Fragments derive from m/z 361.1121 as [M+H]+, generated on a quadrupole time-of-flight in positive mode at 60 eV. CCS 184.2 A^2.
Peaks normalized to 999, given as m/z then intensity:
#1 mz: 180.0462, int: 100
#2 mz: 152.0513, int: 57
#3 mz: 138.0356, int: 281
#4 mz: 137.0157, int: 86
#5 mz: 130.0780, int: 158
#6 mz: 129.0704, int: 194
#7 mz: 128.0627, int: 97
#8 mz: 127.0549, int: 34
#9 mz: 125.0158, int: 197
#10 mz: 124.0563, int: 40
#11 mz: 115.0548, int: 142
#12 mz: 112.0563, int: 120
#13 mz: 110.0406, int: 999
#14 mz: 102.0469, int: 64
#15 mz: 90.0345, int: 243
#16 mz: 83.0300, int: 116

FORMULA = C19H18ClFN2O2
SMILES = CC(=O)Nc1cc(C(=O)NCC2(c3cccc(Cl)c3)CC2)ccc1F
NAME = N-{[1-(3-chlorophenyl)cyclopropyl]methyl}-3-acetamido-4-fluorobenzamide
